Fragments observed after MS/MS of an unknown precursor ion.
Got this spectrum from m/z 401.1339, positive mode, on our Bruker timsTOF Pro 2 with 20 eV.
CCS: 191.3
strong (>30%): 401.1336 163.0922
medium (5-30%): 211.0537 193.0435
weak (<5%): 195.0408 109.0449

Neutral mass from [M+H]+: 401.1339 - 1.0073 = 400.1266 Da.
Elemental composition C21H21FN2O3S (+2.3 ppm, RDBE 12), picked from 169 formulas within 10 ppm.
Explained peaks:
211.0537 C9H11N2O2S+, loss of C12H11FO
193.0435 C9H9N2OS+, loss of C12H13FO2
163.0922 C11H12F+, loss of C10H10N2O3S
109.0449 C7H6F+, loss of C14H16N2O3S; fluorobenzyl
Thus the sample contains {5,6-dimethyl-4-oxo-3H,4H-thieno[2,3-d]pyrimidin-2-yl}methyl 1-(2-fluorophenyl)cyclopentane-1-carboxylate (C21H21FN2O3S), drawn as Cc1sc2nc(COC(=O)C3(c4ccccc4F)CCCC3)[nH]c(=O)c2c1C.
